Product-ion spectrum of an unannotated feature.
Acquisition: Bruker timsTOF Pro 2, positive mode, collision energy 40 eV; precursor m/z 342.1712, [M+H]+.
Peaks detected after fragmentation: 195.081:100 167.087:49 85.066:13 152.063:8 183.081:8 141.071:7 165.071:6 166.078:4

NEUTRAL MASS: 341.1627
FORMULA: C20H23NO4
GROUPS: carboxylic acid; amide; benzene ring
SMILES: OC(=O)C(CNC(=O)C1CCCCO1)Cc1ccc2ccccc2c1
